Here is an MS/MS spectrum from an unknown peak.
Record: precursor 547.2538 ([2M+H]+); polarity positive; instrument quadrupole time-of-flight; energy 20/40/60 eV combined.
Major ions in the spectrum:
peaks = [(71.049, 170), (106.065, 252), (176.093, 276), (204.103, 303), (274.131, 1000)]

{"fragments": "274.131 C13H16N5O2+, 204.103 C12H14NO2+, 176.093 C8H10N5+", "formula": "C13H15N5O2", "rdbe": "9", "smiles": "O=C(Nc1ccc(Cc2nnn[nH]2)cc1)C1CCCO1", "name": "N-{4-[(1H-1,2,3,4-tetrazol-5-yl)methyl]phenyl}oxolane-2-carboxamide"}
